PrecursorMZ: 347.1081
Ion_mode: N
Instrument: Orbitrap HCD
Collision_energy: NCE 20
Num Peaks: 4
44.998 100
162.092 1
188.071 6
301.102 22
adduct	[M+HCOO]-
formula	C16H18N2O2S
fragments	301.102 C16H17N2O2S-; 188.071 C11H10NO2-
smiles	O=C(NCc1cccs1)NCC1(O)CCc2ccccc21
